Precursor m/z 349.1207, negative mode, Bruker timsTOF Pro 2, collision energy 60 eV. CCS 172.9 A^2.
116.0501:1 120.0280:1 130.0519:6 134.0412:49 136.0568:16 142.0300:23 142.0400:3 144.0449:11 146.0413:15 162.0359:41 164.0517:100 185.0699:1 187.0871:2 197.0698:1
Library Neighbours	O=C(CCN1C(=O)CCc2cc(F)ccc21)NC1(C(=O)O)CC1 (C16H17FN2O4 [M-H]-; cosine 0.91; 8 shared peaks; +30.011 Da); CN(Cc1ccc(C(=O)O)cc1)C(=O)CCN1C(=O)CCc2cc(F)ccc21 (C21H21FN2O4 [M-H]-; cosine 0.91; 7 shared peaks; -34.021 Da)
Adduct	[M-H]-
Candidate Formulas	C17H19FN2O5 (+0.5 ppm), C10H25ClFN4O4P (-1.8 ppm), C18H20F2N2OS (+4.4 ppm), C13H25ClF2O6 (-8.0 ppm), C13H20F6N2S (+8.1 ppm); 85 CHNOPSFCl formulas within 10 ppm
Formula	C17H19FN2O5
Fragments	164.0517 C9H7FNO-, 162.0359 C9H5FNO-, 134.0412 C8H5FN-
Smiles	C1CC(=O)N(CCC(=O)N2CCOC(C(=O)O)C2)c2ccc(F)cc21
